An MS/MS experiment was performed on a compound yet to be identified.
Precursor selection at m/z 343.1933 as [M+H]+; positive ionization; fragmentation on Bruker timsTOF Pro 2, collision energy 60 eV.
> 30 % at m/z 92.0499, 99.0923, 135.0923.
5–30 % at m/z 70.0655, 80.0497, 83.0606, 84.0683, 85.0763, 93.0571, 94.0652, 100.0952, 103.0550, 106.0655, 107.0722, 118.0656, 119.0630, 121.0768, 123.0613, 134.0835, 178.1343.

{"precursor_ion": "C19H24FN4O+", "fragments": "178.1343 C10H16N3+; 106.0655 C7H8N+; 99.0923 C5H11N2+; 94.0652 C6H8N+; 92.0499 C6H6N+; 85.0763 C4H9N2+; 84.0683 C4H8N2+; 70.0655 C4H8N+", "formula": "C19H23FN4O", "rdbe": "10", "groups": "tertiary amine, urea, benzene ring, pyridine, piperazine, aryl fluoride", "smiles": "O=C(NCCc1cccc(F)c1)N1CCN(Cc2ccccn2)CC1", "name": "N-[2-(3-fluorophenyl)ethyl]-4-[(pyridin-2-yl)methyl]piperazine-1-carboxamide"}
